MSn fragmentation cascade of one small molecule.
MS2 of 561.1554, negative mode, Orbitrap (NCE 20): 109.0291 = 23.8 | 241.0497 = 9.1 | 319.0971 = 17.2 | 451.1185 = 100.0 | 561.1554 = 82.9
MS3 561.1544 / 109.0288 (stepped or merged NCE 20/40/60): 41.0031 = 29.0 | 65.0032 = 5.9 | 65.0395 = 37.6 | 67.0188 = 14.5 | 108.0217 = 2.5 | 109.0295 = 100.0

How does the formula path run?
C34H25O8-, minus C28H20O6 gives C6H5O2-
ADDUCT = [M-H]-
FORMULA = C34H26O8
CLASS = 2-arylbenzofuran flavonoids
NP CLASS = Shikimates and Phenylpropanoids > Isoflavonoids
SMILES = CC1=CC2c3c(O)cc(-c4cc5ccc(O)cc5o4)cc3OC3(c4ccc(O)cc4O)Oc4cc(O)ccc4C(C1)C23
NAME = Albanol A
